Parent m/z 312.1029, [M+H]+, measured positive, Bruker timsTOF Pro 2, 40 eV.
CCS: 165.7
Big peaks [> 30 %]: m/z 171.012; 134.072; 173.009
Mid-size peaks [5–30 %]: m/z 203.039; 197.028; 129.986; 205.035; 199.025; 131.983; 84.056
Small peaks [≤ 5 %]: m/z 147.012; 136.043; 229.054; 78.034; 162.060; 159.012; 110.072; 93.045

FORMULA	C13H15ClFN5O
SMILES	COC1CC(c2nc(C)n[nH]2)N(c2ncc(Cl)cc2F)C1
